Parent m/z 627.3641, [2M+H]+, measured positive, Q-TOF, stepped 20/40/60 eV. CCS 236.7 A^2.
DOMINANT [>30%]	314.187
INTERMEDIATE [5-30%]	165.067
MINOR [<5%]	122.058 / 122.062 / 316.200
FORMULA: C18H23N3O2
SMILES: COc1ccc(CNC(=O)NC(c2ccccc2)C(C)C)cn1
